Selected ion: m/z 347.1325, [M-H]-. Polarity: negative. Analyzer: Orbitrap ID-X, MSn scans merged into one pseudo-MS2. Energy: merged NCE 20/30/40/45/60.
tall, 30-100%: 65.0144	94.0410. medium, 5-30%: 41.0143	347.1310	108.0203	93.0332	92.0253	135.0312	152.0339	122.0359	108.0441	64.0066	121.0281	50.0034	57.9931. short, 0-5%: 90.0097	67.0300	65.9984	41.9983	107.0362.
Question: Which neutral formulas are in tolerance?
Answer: C17H18F2N4O2 (0.0 ppm), C17H26F2OS2 (+1.3 ppm), C20H17FN4O (+3.3 ppm), C10H25ClN4O7 (-4.0 ppm); 38 CHNOPSFCl formulas within 5 ppm
Question: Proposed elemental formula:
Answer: C17H18F2N4O2
Question: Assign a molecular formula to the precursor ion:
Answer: C17H17F2N4O2-
Question: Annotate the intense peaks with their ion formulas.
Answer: 152.0339 C5H4N4O2-, 135.0312 C5H3N4O-, 122.0359 C5H4N3O-, 108.0441 C4H4N4-, 108.0203 C4H2N3O-, 94.0410 C4H4N3-, 93.0332 C4H3N3-, 92.0253 C4H2N3-
Question: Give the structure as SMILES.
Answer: O=C(NO)c1cnc(NC2(c3ccccc3)CCC(F)(F)CC2)nc1
